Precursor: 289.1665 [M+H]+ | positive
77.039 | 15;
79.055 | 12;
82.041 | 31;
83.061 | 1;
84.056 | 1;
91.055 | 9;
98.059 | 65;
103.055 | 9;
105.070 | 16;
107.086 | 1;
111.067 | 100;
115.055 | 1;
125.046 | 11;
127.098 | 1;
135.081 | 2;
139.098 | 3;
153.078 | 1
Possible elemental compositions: C10H23F3N4S (-1.1 ppm), C15H20N4O2 (+2.1 ppm), C10H21ClN8 (+5.0 ppm); 15 CHNOPSFCl formulas within 10 ppm
So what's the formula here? C15H20N4O2
Top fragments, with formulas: 111.067 C4H7N4+, 105.070 C8H9+, 82.041 C3H4N3+, 79.055 C6H7+, 77.039 C6H5+
Structure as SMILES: CCn1nc(C)nc1NC(=O)COc1ccc(C)c(C)c1
Instrument: Bruker timsTOF Pro 2
Energy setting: 60 eV
CCS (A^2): 171.8
